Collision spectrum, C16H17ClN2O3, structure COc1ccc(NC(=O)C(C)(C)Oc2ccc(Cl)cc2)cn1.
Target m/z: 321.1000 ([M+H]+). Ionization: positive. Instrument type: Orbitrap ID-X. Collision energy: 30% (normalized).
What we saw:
124.0630; 165 "C6H8N2O+"
165.1022; 862 "C9H13N2O+"
178.0736; 29 "C9H10N2O2+"
193.0971; 999 "C10H13N2O2+"
194.1049; 935 "C10H14N2O2+"
321.0999; 90 "C16H18ClN2O3+"
